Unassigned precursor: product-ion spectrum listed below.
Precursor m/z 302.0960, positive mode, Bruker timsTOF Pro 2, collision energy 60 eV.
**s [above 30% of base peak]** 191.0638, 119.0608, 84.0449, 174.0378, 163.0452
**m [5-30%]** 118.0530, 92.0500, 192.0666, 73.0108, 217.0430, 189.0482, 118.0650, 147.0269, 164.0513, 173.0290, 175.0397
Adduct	[M+H]+
Neutral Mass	301.0885
Precursor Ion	C15H16N3O2S+
Fragments	191.0638 C10H11N2S+, 174.0378 C10H8NS+, 119.0608 C7H7N2+, 118.0530 C7H6N2+, 84.0449 C4H6NO+
Formula	C15H15N3O2S
Rdbe	10
Groups	amide; lactam; benzene ring; thiazole
Smiles	Cc1csc(-c2cccc(NC(=O)C3CCC(=O)N3)c2)n1
